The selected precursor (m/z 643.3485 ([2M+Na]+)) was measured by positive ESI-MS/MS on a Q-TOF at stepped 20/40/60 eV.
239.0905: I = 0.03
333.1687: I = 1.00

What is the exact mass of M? 310.1794. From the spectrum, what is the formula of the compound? C18H22N4O. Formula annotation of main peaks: 333.1687 C18H22N4NaO+, 239.0905 C11H12N4NaO+. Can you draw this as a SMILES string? O=C(CCc1nncn1-c1ccccc1)NC(C1CC1)C1CC1.
